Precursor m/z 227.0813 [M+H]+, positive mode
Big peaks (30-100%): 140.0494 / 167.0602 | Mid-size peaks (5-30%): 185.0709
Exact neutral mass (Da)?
226.0742
From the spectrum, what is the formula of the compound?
C13H10N2O2
Which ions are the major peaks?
185.0709 C11H9N2O+, 167.0602 C11H7N2+
Compound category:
Alkaloids and derivatives / Harmala alkaloids
Biosynthesis-based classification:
Alkaloids / Tryptophan alkaloids / Carboline alkaloids
Name:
Methyl 9H-pyrido(3,4-b)indole-1-carboxylate
Write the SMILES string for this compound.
COC(=O)c1nccc2c1[nH]c1ccccc12
Literature-reported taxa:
Picrasma quassioides, Eurycoma longifolia, Ailanthus altissima and others
MS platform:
Orbitrap ID-X
CE:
60% (normalized)
